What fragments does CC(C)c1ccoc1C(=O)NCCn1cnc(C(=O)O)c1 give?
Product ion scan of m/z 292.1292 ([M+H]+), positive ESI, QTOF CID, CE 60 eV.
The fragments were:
MZ	abundance	label
77.0397	30	C6H5+
79.0556	45	C6H7+
81.0709	36	C6H9+
91.0553	75	C7H7+
109.0294	100	C6H5O2+
109.0657	31	C7H9O+
137.0607	47	C8H9O2+
164.0714	25	C9H10NO2+
